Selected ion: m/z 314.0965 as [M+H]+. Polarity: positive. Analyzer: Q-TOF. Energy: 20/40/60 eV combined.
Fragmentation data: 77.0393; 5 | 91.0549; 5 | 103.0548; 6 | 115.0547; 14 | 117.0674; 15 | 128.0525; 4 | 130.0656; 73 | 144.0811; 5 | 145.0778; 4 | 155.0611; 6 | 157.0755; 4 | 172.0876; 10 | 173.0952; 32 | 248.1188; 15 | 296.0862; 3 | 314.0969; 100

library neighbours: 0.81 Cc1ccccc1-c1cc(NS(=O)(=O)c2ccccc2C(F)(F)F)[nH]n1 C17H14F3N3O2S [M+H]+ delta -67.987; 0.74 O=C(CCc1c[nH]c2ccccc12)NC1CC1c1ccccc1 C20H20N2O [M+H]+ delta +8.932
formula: C16H15N3O2S
smiles: Cc1ccccc1-c1cc(NS(=O)(=O)c2ccccc2)[nH]n1
